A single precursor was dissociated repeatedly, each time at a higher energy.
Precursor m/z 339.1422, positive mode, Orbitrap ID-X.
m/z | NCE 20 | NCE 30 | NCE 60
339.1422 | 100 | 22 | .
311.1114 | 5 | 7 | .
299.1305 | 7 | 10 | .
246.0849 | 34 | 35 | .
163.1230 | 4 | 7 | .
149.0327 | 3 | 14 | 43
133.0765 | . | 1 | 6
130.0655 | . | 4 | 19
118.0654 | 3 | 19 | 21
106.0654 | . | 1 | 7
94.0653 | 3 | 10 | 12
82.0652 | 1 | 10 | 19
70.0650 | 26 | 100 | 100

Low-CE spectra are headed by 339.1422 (C16H18F3N4O+); high-CE spectra are headed by 70.0650 (C4H8N+).
- Precursor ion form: [M+H]+
- Label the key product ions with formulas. 246.0849 C10H11F3N3O+, 149.0327 C5H4F3N2+, 130.0655 C9H8N+, 118.0654 C8H8N+, 94.0653 C6H8N+, 82.0652 C5H8N+, 70.0650 C4H8N+
- Predicted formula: C16H17F3N4O
- Report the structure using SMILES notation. O=C(Cn1ccc(C(F)(F)F)n1)N1CCC(Nc2ccccc2)C1
